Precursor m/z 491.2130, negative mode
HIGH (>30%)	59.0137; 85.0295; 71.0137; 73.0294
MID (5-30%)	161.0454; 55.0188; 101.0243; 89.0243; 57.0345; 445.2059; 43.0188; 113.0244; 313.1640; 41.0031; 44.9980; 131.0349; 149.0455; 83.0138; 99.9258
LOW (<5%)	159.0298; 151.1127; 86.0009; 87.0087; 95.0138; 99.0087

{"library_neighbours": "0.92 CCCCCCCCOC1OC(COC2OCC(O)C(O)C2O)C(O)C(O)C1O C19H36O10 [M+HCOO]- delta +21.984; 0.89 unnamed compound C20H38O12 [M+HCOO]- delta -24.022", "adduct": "[M+HCOO]-", "neutral_mass": "446.2152", "formula": "C21H34O10", "fragments": "161.0454 C6H9O5-, 85.0295 C4H5O2-, 73.0294 C3H5O2-, 71.0137 C3H3O2-, 59.0137 C2H3O2-", "np_class": "Terpenoids > Monoterpenoids > Pinane monoterpenoids", "smiles": "CC1(C)C2CC=C(COC3OC(COC4OCC(O)C(O)C4O)C(O)C(O)C3O)C1C2", "name": "[(1S,5R)-6,6-Dimethylbicyclo[3.1.1]hept-2-en-2-yl]methyl 6-O-alpha-L-arabinopyranosyl-beta-D-glucopyranoside", "reported_from": "Rhodiola sacra, Rhodiola chrysanthemifolia and others", "instrument": "Orbitrap ID-X, MSn scans merged into one pseudo-MS2", "collision_energy": "stepped or merged NCE 20/30/40/60"}
